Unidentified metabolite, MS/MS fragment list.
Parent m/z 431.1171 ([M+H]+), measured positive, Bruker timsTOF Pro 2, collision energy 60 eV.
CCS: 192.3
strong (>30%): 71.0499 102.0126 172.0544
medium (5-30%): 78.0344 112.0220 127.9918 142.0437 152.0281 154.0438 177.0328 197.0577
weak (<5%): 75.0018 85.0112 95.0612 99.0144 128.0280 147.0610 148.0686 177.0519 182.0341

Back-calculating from [M+H]+, 431.1171 - 1.0073 yields a neutral mass of 430.1098 Da.
Of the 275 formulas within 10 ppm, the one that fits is C18H18F4N4O2S (+2.7 ppm, RDBE 10).
Here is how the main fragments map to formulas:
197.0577 C11H8F3+, loss of C7H11FN4O2S
177.0328 C8H5F4+, loss of C10H14N4O2S
172.0544 C6H10N3OS+, loss of C12H9F4NO
154.0438 C6H8N3S+, loss of C12H11F4NO2
152.0281 C6H6N3S+, loss of C12H13F4NO2
142.0437 C5H8N3S+, loss of C13H11F4NO2
127.9918 C3H2N3OS+, loss of C15H17F4NO
102.0126 C2H4N3S+, loss of C16H15F4NO2
71.0499 C4H7O+, loss of C14H12F4N4OS
All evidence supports C18H18F4N4O2S with the connectivity O=C(NCC1(c2cc(F)cc(C(F)(F)F)c2)CC1)Nc1nnc(C2CCCO2)s1.
